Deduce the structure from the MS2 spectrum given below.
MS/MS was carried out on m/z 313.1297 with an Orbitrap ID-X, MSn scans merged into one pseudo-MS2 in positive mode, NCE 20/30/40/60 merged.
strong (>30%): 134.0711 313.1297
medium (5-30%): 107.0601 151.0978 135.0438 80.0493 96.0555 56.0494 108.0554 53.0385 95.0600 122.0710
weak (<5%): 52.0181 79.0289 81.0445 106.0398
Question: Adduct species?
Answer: [M+H]+
Question: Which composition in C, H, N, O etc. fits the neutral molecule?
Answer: C16H16N4O3
Question: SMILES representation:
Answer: c1cc(CC(=O)N2CC(Nc3ccncn3)C2)cc2c1OCO2
